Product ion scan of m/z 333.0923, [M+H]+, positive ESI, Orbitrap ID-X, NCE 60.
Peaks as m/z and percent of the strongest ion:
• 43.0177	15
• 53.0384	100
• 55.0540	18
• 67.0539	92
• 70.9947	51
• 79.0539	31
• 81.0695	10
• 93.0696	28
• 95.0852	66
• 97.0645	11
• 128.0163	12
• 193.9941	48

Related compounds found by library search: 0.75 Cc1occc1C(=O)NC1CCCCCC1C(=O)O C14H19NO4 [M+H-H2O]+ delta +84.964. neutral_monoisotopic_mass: 332.0864. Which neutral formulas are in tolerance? C19H15F3S (+1.1 ppm), C12H16N2O9 (-1.7 ppm), C12H19ClF2O6 (+3.6 ppm), C13H20N2O4S2 (-4.3 ppm); 42 CHNOPSFCl formulas within 5 ppm. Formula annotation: C13H20N2O4S2. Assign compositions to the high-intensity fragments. 95.0852 C7H11+, 93.0696 C7H9+, 79.0539 C6H7+, 67.0539 C5H7+, 53.0384 C4H5+. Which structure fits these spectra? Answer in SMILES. Cc1nc(S(=O)(=O)NC(=O)CCC2CCOCC2)sc1C.
